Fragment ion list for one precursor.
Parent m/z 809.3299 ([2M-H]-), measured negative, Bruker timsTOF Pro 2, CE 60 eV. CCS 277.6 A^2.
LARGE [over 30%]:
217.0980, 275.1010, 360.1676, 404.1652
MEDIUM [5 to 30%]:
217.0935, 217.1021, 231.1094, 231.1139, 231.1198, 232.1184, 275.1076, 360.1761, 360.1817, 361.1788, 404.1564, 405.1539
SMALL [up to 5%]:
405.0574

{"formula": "C23H23N3O4", "smiles": "O=C(NC(Cc1c[nH]c2ccccc12)C(=O)O)c1ccc(N2CCCCC2=O)cc1", "name": "(2S)-3-(1H-indol-3-yl)-2-{[4-(2-oxopiperidin-1-yl)phenyl]formamido}propanoic acid"}
